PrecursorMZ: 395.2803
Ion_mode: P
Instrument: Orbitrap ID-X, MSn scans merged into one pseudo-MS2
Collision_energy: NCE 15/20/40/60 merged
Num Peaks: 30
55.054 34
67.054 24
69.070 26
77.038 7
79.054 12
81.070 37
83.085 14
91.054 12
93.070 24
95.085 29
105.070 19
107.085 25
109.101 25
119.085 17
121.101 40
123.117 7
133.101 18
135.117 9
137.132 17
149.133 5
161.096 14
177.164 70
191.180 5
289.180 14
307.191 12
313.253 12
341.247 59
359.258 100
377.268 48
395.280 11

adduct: [M+H-H2O]+
formula: C23H40O6
smiles: CC(=CC(C)CC(CO)CC(C)CC(C)C(C)O)C=C(CC(C)C(=O)O)C(=O)O
